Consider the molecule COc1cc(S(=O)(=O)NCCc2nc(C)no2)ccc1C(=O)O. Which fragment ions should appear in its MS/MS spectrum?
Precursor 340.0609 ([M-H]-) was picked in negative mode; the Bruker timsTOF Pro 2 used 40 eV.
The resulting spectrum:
# INTENSE (>30%)
107.051 [C7H7O-],171.013 [C7H7O3S-]
# MODERATE (5-30%)
63.964 [O2S-],92.027,97.041 [C4H5N2O-],107.038,122.061,123.045 [C7H7O2-],186.021,198.024 [C8H8NO3S-]
# FAINT (<5%)
107.040,132.046,155.988 [C4H2N3O2S-],181.991 [C7H4NO3S-],186.025
CCS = 176.8
